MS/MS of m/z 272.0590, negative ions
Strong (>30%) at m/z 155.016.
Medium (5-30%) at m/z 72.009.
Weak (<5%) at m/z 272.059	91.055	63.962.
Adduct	[M-H]-
Neutral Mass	273.0671
Formula	C11H15NO5S
Smiles	Cc1ccc(S(=O)(=O)NC(C(=O)O)C(C)O)cc1
Instrument	Orbitrap ID-X
Collision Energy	NCE 30
